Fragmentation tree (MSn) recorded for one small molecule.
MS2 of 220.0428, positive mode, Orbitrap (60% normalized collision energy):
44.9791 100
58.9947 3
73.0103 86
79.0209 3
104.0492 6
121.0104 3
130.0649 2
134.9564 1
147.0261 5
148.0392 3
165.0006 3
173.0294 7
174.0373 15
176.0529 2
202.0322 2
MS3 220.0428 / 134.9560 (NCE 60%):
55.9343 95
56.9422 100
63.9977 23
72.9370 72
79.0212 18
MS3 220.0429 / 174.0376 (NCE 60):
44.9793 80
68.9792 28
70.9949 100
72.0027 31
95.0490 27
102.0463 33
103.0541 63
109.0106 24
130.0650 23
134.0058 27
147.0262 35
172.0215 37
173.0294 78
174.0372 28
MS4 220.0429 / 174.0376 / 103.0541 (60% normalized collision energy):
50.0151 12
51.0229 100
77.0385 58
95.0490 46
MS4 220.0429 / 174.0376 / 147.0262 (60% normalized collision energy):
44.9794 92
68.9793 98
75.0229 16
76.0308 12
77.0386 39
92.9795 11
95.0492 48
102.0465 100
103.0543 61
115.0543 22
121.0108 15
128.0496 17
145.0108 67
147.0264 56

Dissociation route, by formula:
C11H10NO2S+, minus CH2O2 gives C10H8NS+, minus CHN gives C9H7S+
- What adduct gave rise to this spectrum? [M+H]+
- Which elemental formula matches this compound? C11H9NO2S
- Can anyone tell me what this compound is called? 3-(5-methyl-1,3-thiazol-2-yl)benzoic acid
- Structure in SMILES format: Cc1cnc(-c2cccc(C(=O)O)c2)s1
